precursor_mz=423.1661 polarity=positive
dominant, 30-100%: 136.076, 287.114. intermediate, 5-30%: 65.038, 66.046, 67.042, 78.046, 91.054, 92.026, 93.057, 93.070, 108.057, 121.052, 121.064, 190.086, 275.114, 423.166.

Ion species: [M+H]+
Monoisotopic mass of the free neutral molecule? 422.1590
Neutral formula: C22H22N4O5
Precursor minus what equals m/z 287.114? C8H8O2
Notes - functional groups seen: amide, lactam, methoxy, benzene ring
In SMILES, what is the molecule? COc1ccc(N2CC(c3nnc(NC(=O)COc4ccc(C)cc4)o3)CC2=O)cc1
Instrument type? Orbitrap ID-X, MSn scans merged into one pseudo-MS2
CE: stepped or merged NCE 20/30/40/60
